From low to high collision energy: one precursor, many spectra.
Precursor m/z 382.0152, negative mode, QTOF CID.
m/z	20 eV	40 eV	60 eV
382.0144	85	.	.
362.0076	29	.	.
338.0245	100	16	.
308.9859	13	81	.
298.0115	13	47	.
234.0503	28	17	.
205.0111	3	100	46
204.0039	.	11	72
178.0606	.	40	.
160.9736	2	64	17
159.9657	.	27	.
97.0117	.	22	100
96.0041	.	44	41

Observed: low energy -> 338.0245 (C11H11F3N3O2S2-) base peak; high energy -> 97.0117 (C5H5S-) base peak.
1. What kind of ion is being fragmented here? [M-H]-
2. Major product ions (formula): 362.0076 C12H10F2N3O4S2-; 338.0245 C11H11F3N3O2S2-; 178.0606 C6H7F3N3-; 160.9736 C5H5O2S2-; 97.0117 C5H5S-
3. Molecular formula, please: C12H12F3N3O4S2
4. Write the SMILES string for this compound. CCn1ncc(NS(=O)(=O)c2cc(C(=O)O)sc2C)c1C(F)(F)F
